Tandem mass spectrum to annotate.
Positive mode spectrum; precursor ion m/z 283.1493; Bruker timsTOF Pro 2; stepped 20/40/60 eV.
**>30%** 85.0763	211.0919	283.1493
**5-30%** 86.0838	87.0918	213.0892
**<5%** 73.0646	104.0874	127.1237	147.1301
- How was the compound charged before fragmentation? [M+H]+
- Calculate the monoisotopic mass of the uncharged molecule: 282.1413
- Can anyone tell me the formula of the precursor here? C11H24FN2O3S+
- Assign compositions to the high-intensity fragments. 211.0919 C7H16FN2O2S+, 87.0918 C4H11N2+, 86.0838 C4H10N2+, 85.0763 C4H9N2+, 73.0646 C4H9O+
- m/z 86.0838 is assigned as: C4H10N2+
- What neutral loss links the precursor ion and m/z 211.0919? C4H8O
- From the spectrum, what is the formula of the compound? C11H23FN2O3S
- Rings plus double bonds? 1
- Functional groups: alcohol, tertiary amine, sulfonamide, piperazine
- Predicted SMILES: FCCCS(=O)(=O)N1CCN(C(C)(C)CO)CC1
